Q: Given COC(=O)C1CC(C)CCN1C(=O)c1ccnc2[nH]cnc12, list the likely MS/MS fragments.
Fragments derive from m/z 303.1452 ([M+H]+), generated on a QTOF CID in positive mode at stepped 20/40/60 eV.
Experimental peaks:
98.0974 (5) C6H12N+
118.0408 (51) C6H4N3+
146.0358 (45) C7H4N3O+
215.1300 (7) C12H15N4+
243.1245 (60) C13H15N4O+
303.1463 (100) C15H19N4O3+
